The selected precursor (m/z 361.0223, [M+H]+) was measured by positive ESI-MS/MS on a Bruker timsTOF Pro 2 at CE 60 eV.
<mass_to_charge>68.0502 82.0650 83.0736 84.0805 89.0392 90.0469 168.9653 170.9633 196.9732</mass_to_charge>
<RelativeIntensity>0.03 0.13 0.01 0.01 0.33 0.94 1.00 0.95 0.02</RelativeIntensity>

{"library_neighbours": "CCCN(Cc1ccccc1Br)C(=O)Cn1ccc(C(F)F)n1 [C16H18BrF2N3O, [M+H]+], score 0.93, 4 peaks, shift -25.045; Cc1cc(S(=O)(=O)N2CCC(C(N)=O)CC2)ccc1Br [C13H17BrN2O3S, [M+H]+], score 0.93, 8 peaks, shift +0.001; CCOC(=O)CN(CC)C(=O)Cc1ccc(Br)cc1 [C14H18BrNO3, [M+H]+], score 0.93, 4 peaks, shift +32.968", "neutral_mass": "360.0143", "formula": "C13H17BrN2O3S", "fragments": "168.9653 C7H6Br+, 90.0469 C7H6+, 89.0392 C7H5+, 82.0650 C5H8N+", "smiles": "Cc1ccc(Br)cc1S(=O)(=O)N1CCC(C(N)=O)CC1"}
